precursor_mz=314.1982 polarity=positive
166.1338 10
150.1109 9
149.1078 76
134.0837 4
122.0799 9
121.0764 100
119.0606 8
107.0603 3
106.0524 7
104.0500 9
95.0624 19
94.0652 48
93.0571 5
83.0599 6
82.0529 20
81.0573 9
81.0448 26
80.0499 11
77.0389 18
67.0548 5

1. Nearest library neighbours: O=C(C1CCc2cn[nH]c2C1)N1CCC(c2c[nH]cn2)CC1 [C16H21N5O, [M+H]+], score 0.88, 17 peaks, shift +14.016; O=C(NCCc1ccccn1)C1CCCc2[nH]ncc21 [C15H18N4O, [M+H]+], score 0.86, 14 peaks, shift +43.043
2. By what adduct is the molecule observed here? [M+H]+
3. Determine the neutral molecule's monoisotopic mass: 313.1903
4. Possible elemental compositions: C17H23N5O (+2.1 ppm), C15H28N3O2P (-3.2 ppm), C9H27N7O3S (+4.2 ppm), C11H28ClN5O3 (+9.1 ppm); 17 CHNOPSFCl formulas within 10 ppm
5. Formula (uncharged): C17H23N5O
6. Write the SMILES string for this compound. O=C(C1CCc2[nH]ncc2C1)N1CCC(Cc2ncc[nH]2)CC1
7. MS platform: Bruker timsTOF Pro 2
8. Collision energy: 60 eV
9. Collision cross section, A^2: 176.9
